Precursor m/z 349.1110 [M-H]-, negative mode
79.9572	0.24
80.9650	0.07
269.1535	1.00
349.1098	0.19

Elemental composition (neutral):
C18H22O5S
Give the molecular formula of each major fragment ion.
269.1535 C18H21O2-, 80.9650 HO3S-, 79.9572 O3S-
Biosynthetic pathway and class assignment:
Terpenoids; Steroids; Estrane steroids
Compound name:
Estrone sulfate
Inferred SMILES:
CC12CCC3c4ccc(OS(=O)(=O)O)cc4CCC3C1CCC2=O
Taxonomic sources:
Homo sapiens
MS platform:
Orbitrap ID-X
CE:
45% (normalized)
